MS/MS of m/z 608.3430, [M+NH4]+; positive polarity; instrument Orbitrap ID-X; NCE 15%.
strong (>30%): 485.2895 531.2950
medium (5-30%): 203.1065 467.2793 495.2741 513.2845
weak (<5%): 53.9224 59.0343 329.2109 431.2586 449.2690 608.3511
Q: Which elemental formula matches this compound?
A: C32H46O10
Q: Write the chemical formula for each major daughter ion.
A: 531.2950 C30H43O8+, 513.2845 C30H41O7+, 485.2895 C29H41O6+
Q: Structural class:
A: Triterpenoids
Q: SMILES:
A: CC(=O)OC(C)(C)C=CC(=O)C(C)(O)C1C(O)CC2(C)C3CC=C(C(C)(C)C(=O)O)C(CC(=O)O)C3(C)C(=O)CC12C
